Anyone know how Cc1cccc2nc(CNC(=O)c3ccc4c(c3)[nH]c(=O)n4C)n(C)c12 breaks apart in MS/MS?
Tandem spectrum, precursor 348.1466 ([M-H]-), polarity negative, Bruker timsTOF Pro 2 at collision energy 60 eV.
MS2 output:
big peaks [over 30%]: 146.049; 132.033 | mid-size peaks [5 to 30%]: 172.052 [C9H6N3O-]; 157.028; 131.025 [C7H3N2O-] | small peaks [up to 5%]: 145.077 [C9H9N2-]; 131.061 [C8H7N2-]; 300.089 [C17H10N5O-]; 117.046 [C7H5N2-]
